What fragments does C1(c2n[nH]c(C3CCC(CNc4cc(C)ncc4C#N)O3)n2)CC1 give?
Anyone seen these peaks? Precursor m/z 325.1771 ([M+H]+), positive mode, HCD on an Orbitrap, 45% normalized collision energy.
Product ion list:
134.071:80[C7H8N3+] 136.087:15[C7H10N3+] 146.071:44[C8H8N3+] 148.087:74[C8H10N3+] 150.103:34[C8H12N3+] 160.087:19[C9H10N3+] 162.103:22[C9H12N3+] 172.087:56[C10H10N3+] 174.103:100[C10H12N3+] 176.082:22[C9H10N3O+] 192.113:28[C10H14N3O+] 198.103:22[C12H12N3+]
